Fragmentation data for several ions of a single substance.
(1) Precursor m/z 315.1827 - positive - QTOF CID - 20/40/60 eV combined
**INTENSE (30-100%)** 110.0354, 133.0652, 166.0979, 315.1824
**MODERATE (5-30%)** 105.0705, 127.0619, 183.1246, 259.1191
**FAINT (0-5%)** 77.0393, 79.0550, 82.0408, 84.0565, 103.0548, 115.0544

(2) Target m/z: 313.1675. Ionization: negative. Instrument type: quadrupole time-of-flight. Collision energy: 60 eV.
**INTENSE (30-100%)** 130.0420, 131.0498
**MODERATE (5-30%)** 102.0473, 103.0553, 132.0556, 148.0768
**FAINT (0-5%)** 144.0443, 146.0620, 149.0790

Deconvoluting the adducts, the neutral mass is 314.1754 from 315.1827 as [M+H]+, 314.1748 from 313.1675 as [M-H]-.
{"formula": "C17H22N4O2", "fragments": "from the [M-H]- precursor, 148.0768 C9H10NO-; 131.0498 C9H7O-; 130.0420 C7H4N3-; 103.0553 C8H7-; 102.0473 C8H6-", "smiles": "CC(C)Cn1cc(NC(=O)NC2CCc3c(O)cccc32)cn1"}
